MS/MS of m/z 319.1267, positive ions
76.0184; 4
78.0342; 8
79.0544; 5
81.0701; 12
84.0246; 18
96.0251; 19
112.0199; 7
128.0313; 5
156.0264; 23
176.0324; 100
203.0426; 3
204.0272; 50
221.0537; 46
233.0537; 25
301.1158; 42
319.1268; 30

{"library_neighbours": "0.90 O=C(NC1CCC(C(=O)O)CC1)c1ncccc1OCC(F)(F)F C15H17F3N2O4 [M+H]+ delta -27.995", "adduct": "[M+H]+", "candidate_formulas": "C14H17F3N2O3 (+0.9 ppm), C12H22F3O4P (-4.3 ppm), C17H22N2S2 (-9.5 ppm); 56 CHNOPSFCl formulas within 10 ppm", "formula": "C14H17F3N2O3", "groups": "amide, alcohol, pyridine, trifluoromethyl", "smiles": "FC(F)(F)COc1cccnc1C(=O)NCC1CCCC1O", "name": "N-{[(1R,2S)-2-hydroxycyclopentyl]methyl}-3-(2,2,2-trifluoroethoxy)pyridine-2-carboxamide", "instrument": "Bruker timsTOF Pro 2", "collision_energy": "stepped 20/40/60 eV", "ccs": "163.4"}
